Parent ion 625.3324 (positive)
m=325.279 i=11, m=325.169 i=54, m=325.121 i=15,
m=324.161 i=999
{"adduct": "[2M+Na]+", "formula": "C15H27NO3S", "fragments": "324.161 C15H27NNaO3S+", "instrument": "Bruker timsTOF Pro 2", "collision_energy": "40 eV", "ccs": "248.6"}
